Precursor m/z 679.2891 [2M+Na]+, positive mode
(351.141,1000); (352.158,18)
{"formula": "C15H19F3N4O", "instrument": "Bruker timsTOF Pro 2", "collision_energy": "20/40/60 eV combined", "ccs": "235.2"}
